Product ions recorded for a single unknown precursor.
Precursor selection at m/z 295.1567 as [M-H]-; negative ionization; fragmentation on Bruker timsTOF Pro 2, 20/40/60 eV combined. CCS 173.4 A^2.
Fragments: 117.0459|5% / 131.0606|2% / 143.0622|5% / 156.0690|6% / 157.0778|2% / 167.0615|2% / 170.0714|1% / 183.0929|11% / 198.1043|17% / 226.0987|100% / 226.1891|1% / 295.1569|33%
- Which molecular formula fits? C17H20N4O
- Enter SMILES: CC(C)(C#N)C(=O)N1CCCCC1c1nc2ccccc2[nH]1
